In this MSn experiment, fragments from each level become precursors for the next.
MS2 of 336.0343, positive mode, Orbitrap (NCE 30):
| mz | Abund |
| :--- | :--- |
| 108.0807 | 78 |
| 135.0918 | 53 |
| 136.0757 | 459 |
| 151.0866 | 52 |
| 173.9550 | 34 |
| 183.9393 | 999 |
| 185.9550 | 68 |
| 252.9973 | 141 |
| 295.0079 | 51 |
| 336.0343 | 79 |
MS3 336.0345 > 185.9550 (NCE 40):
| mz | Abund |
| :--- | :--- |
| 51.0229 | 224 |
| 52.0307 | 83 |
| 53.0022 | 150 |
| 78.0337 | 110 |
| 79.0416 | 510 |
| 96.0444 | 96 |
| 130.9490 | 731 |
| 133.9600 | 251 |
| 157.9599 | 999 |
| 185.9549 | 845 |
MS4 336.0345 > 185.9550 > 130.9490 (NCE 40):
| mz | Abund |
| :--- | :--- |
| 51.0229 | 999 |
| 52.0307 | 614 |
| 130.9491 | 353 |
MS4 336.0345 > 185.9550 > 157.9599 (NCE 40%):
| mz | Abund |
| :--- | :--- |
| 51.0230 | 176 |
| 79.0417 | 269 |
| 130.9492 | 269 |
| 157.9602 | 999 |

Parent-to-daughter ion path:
C14H15BrN3O2+ -(C8H10N2O)-> C6H5BrNO+ -(C2HNO)-> C4H4Br+
C14H15BrN3O2+ -(C8H10N2O)-> C6H5BrNO+ -(CO)-> C5H5BrN+
- which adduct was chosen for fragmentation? [M+H]+
- What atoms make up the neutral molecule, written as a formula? C14H14BrN3O2
- Structure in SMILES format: Cc1cc(C2CCCN2C(=O)c2cncc(Br)c2)on1
